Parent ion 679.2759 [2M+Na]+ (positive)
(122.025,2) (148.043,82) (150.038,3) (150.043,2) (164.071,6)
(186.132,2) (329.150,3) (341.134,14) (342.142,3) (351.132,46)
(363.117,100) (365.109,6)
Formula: C18H20N2O4
Smiles: CC(C)n1ccc(C(=O)Nc2ccccc2OC2COC2)cc1=O
Name: N-[2-(oxetan-3-yloxy)phenyl]-2-oxo-1-(propan-2-yl)-1,2-dihydropyridine-4-carboxamide
Instrument: Bruker timsTOF Pro 2
Collision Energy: 60 eV
Ccs: 247.7
